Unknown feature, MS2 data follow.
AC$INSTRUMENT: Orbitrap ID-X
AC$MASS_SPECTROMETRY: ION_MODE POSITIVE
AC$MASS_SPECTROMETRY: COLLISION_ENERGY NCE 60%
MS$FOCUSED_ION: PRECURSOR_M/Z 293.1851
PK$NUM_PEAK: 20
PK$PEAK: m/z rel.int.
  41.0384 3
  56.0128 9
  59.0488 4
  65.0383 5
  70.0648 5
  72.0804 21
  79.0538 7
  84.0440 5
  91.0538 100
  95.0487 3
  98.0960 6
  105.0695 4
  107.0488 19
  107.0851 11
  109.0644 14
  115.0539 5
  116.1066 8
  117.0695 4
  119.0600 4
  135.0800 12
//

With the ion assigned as [M+H]+, the free molecule has mass 293.1851 - 1.0073 = 292.1778.
Searched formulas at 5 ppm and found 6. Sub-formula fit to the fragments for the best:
C10H25N6O2P +0.6 ppm, 41%
C9H21FN8O2 +2.3 ppm, 41%
C16H24N2O3 -3.0 ppm, 100%
Most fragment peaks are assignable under C16H24N2O3, so it is kept (-3.0 ppm, RDBE 6).
Identify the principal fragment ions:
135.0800 C9H11O+, loss of C7H14N2O2
109.0644 C7H9O+, loss of C9H16N2O2
107.0851 C8H11+, loss of C8H14N2O3
107.0488 C7H7O+, loss of C9H18N2O2
91.0538 C7H7+, loss of C9H18N2O3; benzyl/tropylium
72.0804 C4H10N+, loss of C12H15NO3
56.0128 C2H2NO+, loss of C14H23NO2
Substructures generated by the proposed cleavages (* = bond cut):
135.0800 *Cc1ccccc1OCC
91.0538 *Cc1ccccc1*
56.0128 *CNC(*)=O
What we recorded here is N-[(2-ethoxyphenyl)methyl]-2-methyl-1,4-oxazepane-4-carboxamide, with formula C16H24N2O3 and SMILES CCOc1ccccc1CNC(=O)N1CCCOC(C)C1.
Positional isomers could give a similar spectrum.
